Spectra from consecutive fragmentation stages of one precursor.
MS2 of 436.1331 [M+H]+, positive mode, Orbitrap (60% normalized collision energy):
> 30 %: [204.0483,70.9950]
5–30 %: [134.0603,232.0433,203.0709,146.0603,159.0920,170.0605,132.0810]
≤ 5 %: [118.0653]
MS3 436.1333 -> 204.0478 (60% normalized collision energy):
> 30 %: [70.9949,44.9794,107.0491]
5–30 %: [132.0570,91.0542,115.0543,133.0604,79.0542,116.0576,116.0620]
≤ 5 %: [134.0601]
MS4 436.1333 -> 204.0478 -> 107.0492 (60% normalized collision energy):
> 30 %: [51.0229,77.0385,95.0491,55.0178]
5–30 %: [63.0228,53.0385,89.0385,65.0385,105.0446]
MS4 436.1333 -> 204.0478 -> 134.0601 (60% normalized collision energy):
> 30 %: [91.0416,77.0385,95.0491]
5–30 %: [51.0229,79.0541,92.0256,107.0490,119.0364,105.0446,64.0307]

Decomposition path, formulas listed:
C23H22N3O4S+ -(C12H12N2O3)-> C11H10NOS+ -(C4H3NS)-> C7H7O+
- Neutral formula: C23H21N3O4S
- Classification: Carboxylic acids and derivatives
- Deduced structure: COc1ccccc1-c1nc(CC(=O)NC(Cc2c[nH]c3ccccc23)C(=O)O)cs1
